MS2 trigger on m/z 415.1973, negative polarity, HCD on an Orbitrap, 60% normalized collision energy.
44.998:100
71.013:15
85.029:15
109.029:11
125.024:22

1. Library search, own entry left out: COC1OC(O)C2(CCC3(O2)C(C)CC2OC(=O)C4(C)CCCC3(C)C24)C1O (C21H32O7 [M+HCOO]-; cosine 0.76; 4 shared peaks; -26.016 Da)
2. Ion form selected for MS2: [M+HCOO]-
3. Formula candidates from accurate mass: C19H30O7 (-0.2 ppm), C13H31FN6OS2 (+1.7 ppm), C17H30ClF3N2O (-2.1 ppm); 30 CHNOPSFCl formulas within 5 ppm
4. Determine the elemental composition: C19H30O7
5. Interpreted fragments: 44.998 CHO2-
6. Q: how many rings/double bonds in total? 5
7. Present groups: alcohol
8. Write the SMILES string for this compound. OC1OC(C2COC3(CCCCC3)O2)C2OC3(CCCCC3)OC2C1O
